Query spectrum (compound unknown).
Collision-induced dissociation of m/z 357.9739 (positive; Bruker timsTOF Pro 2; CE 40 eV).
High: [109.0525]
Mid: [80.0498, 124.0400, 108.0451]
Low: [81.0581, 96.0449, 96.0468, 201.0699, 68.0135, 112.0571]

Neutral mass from [M+H]+: 357.9739 - 1.0073 = 356.9666 Da.
Allowing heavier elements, C13H12BrNO4S fits at -1.2 ppm (RDBE 8).
Here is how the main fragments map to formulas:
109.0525 C6H7NO+, loss of C7H6BrO3S
108.0451 C6H6NO+, loss of C7H7BrO3S
81.0581 C5H7N+, loss of C8H6BrO4S
80.0498 C5H6N+, loss of C8H7BrO4S
Matched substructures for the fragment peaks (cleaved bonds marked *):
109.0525 *Nc1cccc(O)c1
108.0451 *Nc1cccc(O)c1
The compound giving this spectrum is 5-bromo-N-(3-hydroxyphenyl)-2-methoxybenzene-1-sulfonamide, C13H12BrNO4S, SMILES COc1ccc(Br)cc1S(=O)(=O)Nc1cccc(O)c1.
